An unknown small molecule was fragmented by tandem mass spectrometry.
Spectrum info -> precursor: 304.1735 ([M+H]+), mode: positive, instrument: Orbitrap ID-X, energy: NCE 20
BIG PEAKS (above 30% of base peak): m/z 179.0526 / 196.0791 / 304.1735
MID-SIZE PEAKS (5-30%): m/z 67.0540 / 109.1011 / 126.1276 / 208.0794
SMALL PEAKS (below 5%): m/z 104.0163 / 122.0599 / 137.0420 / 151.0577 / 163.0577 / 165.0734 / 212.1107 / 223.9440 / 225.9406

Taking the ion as [M+H]+, the neutral mass is 304.1735 - 1.0073 = 303.1662 Da.
Elemental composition C18H25NOS (+1.8 ppm, RDBE 7), picked from 6 formulas within 5 ppm.
Which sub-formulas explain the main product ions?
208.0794 C11H14NOS+, loss of C7H12
196.0791 C10H14NOS+, loss of C8H12
179.0526 C10H11OS+, loss of C8H15N
109.1011 C8H13+, loss of C10H13NOS
67.0540 C5H7+, loss of C13H19NOS
Cleaved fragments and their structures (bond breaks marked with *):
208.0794 *CNC(=O)CCSc1ccc(C)cc1
196.0791 *NC(=O)CCSc1ccc(C)cc1
179.0526 *C(=O)CCSc1ccc(C)cc1
109.1011 *CCC1=CCCCC1
The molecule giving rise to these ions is Cc1ccc(SCCC(=O)NCCC2=CCCCC2)cc1 (C18H25NOS).
